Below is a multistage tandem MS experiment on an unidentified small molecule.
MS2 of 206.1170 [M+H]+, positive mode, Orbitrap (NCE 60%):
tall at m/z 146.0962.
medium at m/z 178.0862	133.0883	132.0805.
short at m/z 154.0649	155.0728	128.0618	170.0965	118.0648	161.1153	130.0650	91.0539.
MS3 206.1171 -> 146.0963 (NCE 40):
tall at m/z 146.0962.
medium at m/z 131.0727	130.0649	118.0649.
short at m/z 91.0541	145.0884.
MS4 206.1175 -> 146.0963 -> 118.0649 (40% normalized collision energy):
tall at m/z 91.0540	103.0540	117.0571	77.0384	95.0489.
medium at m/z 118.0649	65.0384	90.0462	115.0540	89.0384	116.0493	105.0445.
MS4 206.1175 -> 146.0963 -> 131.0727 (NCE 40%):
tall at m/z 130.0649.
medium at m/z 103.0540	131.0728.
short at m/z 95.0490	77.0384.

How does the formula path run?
C12H16NO2+ -(C2H4O2)-> C10H12N+ -(C2H4)-> C8H8N+
C12H16NO2+ -(C2H4O2)-> C10H12N+ -(CH3)-> C9H9N+
- What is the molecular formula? C12H15NO2
- Proposed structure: CN1CCCc2cc(CC(=O)O)ccc21
